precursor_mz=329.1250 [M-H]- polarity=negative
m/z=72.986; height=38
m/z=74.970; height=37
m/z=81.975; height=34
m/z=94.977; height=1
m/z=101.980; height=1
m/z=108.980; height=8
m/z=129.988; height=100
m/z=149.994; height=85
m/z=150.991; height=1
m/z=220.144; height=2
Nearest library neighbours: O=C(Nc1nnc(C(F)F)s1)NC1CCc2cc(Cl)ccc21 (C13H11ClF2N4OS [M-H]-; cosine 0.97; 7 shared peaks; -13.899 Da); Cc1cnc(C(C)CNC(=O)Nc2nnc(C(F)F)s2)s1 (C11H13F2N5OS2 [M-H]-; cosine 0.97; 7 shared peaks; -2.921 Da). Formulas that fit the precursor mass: C14H20F2N4OS (-0.9 ppm), C11H18F4N4O3 (+2.3 ppm), C13H27FO4S2 (-3.6 ppm), C11H21F3N4O2S (-4.4 ppm); 56 CHNOPSFCl formulas within 10 ppm. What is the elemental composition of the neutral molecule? C14H20F2N4OS. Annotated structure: CC1(C)C2CCC1(C)C(NC(=O)Nc1nnc(C(F)F)s1)C2. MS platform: Bruker timsTOF Pro 2. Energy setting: 60 eV. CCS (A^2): 181.3.
